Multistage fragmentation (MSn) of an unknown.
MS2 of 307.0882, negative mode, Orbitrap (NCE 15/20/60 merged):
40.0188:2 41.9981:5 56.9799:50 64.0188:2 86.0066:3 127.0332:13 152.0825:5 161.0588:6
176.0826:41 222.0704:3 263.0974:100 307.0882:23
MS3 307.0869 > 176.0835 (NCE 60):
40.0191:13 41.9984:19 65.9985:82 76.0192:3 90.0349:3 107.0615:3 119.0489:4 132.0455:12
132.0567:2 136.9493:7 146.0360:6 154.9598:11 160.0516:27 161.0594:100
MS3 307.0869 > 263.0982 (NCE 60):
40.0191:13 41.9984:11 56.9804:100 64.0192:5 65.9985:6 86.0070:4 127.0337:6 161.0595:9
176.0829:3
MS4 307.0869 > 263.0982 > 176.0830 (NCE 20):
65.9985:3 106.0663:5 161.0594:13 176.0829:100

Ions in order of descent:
C13H15N4O3S- -(CO2)-> C12H15N4OS-
Q: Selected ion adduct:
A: [M-H]-
Q: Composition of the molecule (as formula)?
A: C13H16N4O3S
Q: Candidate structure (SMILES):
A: Cc1nn(C)c(C)c1C(=O)NCCc1nc(C(=O)O)cs1
